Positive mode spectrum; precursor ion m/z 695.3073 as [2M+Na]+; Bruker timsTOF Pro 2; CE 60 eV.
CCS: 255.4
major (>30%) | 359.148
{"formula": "C19H20N4O2"}
